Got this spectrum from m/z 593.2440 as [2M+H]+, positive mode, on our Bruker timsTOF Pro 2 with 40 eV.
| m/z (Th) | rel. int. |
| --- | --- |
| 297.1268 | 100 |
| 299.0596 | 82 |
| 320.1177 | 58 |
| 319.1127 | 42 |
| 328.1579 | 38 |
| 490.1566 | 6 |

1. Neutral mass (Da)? 296.1195
2. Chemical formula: C14H20N2O3S
3. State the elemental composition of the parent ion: C28H41N4O6S2+
4. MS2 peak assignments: 297.1268 C14H21N2O3S+
